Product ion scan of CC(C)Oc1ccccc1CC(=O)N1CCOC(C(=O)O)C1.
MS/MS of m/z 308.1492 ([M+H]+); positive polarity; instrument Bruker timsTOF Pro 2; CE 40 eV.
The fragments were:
77.0394 Th / 7; 79.0552 Th / 9; 86.0609 Th / 55; 107.0498 Th / 100; 132.0662 Th / 24; 135.0446 Th / 13; 149.0968 Th / 2
